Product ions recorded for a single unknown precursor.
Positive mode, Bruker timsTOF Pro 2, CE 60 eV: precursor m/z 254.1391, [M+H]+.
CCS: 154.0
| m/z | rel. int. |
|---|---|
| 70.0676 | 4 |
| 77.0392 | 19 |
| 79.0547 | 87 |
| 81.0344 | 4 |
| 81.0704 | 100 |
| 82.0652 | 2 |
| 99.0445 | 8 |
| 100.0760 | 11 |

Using [M+H]+, the arithmetic 254.1391 - 1.0073 gives 253.1318 Da for M.
Note: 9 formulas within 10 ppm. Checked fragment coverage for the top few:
C13H19NO4 +1.6 ppm, 98%
C11H21F2NOS +2.5 ppm, 56%
C14H15N5 -3.6 ppm, 93%
C14H20FNS +7.0 ppm, 88%
C11H16FN5O -8.2 ppm, 98%
Equal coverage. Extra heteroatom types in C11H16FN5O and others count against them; C13H19NO4 stands (+1.6 ppm, RDBE 5).
Formulas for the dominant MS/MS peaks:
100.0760 C5H10NO+, loss of C8H10O3
99.0445 C5H7O2+, loss of C8H13NO2
81.0704 C6H9+, loss of C7H11NO4
81.0344 C5H5O+, loss of C8H15NO3
79.0547 C6H7+, loss of C7H13NO4
77.0392 C6H5+, loss of C7H15NO4
Rough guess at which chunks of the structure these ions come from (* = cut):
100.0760 *NC1(*)CCOCC1
81.0704 *C1CC=CCC1
79.0547 *C1CC=CCC1
These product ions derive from C1(NC(=O)C2CC=CCC2)(C(=O)O)CCOCC1, molecular formula C13H19NO4.
